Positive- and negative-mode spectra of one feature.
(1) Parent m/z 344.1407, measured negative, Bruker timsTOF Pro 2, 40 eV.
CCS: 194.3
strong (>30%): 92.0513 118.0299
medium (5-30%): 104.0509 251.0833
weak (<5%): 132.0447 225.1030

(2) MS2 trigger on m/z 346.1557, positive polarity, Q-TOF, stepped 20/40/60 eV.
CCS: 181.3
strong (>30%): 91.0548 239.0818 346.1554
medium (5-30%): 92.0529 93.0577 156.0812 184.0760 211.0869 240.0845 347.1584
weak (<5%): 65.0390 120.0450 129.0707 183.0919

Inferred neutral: 345.1480 from 344.1407 as [M-H]-; 345.1484 from 346.1557 as [M+H]+
{"formula": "C21H19N3O2", "fragments": "from the [M-H]- precursor, 251.0833 C15H11N2O2-, 118.0299 C7H4NO-, 104.0509 C7H6N-, 92.0513 C6H6N-", "smiles": "c1cncc(CC(=O)Nc2cccc(C(=O)NCc3ccccc3)c2)c1", "name": "N-benzyl-3-[2-(pyridin-3-yl)acetamido]benzamide"}
